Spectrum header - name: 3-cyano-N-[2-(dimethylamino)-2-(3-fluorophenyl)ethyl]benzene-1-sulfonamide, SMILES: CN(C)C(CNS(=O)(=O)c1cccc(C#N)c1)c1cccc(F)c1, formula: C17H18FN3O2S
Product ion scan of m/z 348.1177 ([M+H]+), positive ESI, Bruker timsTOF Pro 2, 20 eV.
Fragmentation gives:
136.0559 9
137.0639 31
166.1032 5
303.0604 69
305.0601 6
348.1182 100
Collision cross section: 183.4
